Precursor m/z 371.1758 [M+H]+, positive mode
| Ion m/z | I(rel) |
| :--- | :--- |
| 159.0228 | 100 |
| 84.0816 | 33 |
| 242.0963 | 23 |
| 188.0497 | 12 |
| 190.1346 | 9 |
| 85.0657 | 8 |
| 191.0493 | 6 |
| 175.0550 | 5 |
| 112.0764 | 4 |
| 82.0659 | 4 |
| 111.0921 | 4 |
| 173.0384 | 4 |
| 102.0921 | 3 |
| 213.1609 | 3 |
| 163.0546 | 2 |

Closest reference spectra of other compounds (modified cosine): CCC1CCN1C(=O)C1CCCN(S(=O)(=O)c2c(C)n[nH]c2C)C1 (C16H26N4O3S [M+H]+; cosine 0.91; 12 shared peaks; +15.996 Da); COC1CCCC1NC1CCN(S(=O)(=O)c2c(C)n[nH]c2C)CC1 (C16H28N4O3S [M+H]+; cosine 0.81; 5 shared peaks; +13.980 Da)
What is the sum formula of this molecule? C16H26N4O4S
Which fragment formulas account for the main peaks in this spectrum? 242.0963 C10H16N3O2S+; 213.1609 C11H21N2O2+; 112.0764 C6H10NO+; 111.0921 C6H11N2+; 102.0921 C5H12NO+; 85.0657 C5H9O+; 84.0816 C5H10N+; 82.0659 C5H8N+
Rings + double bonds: 6
Tentative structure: Cc1n[nH]c(C)c1S(=O)(=O)N1CCCC(C(=O)NC2CCOCC2)C1
Instrument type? Bruker timsTOF Pro 2
CE: 40 eV
CCS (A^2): 187.0
